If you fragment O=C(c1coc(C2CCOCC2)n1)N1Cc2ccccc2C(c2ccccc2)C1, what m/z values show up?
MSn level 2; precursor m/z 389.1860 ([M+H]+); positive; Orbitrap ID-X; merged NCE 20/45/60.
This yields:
[67.054,0.07],[91.054,0.15],[94.065,0.14],[96.080,0.08],[106.065,0.09],[115.054,0.90],[122.060,0.08],[134.060,0.07],[150.055,0.16],[152.070,0.10],[165.070,0.08],[178.078,0.73],[193.101,1.00],[197.092,0.15],[389.186,0.82]
